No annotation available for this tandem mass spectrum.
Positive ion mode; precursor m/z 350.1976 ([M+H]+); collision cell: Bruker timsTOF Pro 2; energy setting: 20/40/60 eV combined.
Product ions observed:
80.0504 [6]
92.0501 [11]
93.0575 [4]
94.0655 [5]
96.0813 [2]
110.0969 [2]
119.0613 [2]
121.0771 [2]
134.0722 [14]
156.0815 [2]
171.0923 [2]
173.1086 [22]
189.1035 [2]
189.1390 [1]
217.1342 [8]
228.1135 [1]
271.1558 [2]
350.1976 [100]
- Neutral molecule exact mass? 349.1903
- Anyone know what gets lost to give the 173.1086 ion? C9H11N3O
- Identify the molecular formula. C20H23N5O
- Unsaturation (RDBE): 12
- Translate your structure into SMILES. Cc1cccc(-c2noc(CC3CCN(Cc4ccccn4)CC3)n2)n1
- Name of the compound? 2-methyl-6-[5-({1-[(pyridin-2-yl)methyl]piperidin-4-yl}methyl)-1,2,4-oxadiazol-3-yl]pyridine
